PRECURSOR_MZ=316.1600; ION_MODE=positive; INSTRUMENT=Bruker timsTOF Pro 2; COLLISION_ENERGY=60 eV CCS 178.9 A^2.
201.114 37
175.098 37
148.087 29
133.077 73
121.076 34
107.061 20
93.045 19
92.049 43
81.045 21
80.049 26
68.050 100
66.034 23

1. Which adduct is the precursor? [M+H]+
2. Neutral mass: 315.1518
3. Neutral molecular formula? C16H21N5S
4. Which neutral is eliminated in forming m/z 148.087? C8H12N2S
5. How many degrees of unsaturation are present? 9
6. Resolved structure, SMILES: Cc1cc(Sc2nnc(C(C)C)n2C2CC2)nc(C2CC2)n1
